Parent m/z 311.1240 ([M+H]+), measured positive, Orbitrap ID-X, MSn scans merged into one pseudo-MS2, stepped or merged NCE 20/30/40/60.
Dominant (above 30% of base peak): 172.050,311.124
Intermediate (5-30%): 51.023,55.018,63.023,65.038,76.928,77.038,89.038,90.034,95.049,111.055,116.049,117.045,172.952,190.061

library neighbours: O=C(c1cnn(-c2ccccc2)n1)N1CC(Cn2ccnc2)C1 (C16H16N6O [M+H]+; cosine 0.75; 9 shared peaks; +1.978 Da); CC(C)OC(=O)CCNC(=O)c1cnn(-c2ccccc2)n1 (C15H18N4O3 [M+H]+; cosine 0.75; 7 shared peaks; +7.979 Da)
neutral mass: 310.1178
formula: C15H14N6O2
diagnostic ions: 77.038 = phenyl
groups: amide; benzene ring
smiles: o1nc(C)nc1C1CN(C(=O)c2cnn(-c3ccccc3)n2)C1
